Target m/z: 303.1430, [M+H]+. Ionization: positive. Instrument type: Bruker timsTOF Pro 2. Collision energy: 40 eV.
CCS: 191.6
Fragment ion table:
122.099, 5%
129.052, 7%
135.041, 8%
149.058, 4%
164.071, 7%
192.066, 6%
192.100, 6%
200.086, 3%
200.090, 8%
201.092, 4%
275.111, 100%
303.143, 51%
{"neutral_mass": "302.1354", "precursor_ion": "C13H18F3N4O+", "fragments": "275.111 C11H14F3N4O+, 200.090 C10H12F2NO+, 192.100 C9H13F3N+, 149.058 C7H8F3+, 135.041 C6H6F3+", "formula": "C13H17F3N4O", "smiles": "Cn1nncc1C(=O)N1CCC(C(F)(F)F)C2(CCC2)C1", "name": "6-(1-methyl-1H-1,2,3-triazole-5-carbonyl)-9-(trifluoromethyl)-6-azaspiro[3.5]nonane"}
